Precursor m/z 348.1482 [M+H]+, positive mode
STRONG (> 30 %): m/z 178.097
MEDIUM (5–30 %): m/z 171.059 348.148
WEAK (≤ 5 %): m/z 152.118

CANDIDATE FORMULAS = C13H19F2N5O4 (+1.2 ppm), C10H24Cl2FN7O (+1.7 ppm), C16H21N5O2S (-1.9 ppm), C24H17N3 (-3.8 ppm); 31 CHNOPSFCl formulas within 5 ppm
FORMULA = C16H21N5O2S
FRAGMENTS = 178.097 C9H12N3O+, 171.059 C7H11N2OS+
SMILES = Cc1ccc(NC(=O)NCc2nc3c(s2)COCC3)c(N(C)C)n1
INSTRUMENT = Orbitrap ID-X
COLLISION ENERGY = 15% (normalized)
